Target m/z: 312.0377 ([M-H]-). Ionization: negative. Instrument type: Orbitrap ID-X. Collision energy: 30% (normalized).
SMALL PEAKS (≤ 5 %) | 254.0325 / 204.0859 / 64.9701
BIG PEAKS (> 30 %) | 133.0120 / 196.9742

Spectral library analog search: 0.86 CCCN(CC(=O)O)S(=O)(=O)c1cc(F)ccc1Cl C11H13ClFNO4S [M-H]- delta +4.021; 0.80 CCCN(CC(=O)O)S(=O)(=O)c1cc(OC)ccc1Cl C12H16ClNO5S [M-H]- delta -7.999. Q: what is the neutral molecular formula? C13H15NO4S2. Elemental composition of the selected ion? C13H14NO4S2-. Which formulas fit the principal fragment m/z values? 254.0325 C11H12NO2S2-, 196.9742 C8H5O2S2-, 133.0120 C8H5S-. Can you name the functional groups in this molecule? carboxylic acid, sulfonamide, benzene ring, thiophene. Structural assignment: CCCN(CC(=O)O)S(=O)(=O)c1csc2ccccc12. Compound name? 2-(N-propyl-1-benzothiophene-3-sulfonamido)acetic acid.
